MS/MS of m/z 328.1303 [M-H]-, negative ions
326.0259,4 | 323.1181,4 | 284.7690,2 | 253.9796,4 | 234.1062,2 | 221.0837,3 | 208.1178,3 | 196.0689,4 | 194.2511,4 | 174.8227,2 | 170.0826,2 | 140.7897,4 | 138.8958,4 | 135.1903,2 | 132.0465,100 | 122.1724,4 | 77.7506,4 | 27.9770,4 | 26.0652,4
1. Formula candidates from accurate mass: C17H19N3O4 (+0.1 ppm), C10H25ClN5O3P (-2.4 ppm), C12H19F4N3O3 (+4.0 ppm); 48 CHNOPSFCl formulas within 10 ppm
2. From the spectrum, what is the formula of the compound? C17H19N3O4
3. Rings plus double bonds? 10
4. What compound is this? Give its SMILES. COc1ccc(C)cc1-n1ccc(C(=O)N2CCCC2C(=O)O)n1
5. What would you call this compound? (2R)-1-[1-(2-methoxy-5-methylphenyl)-1H-pyrazole-3-carbonyl]pyrrolidine-2-carboxylic acid
6. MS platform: Bruker timsTOF Pro 2
7. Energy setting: 60 eV
8. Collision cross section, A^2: 189.8
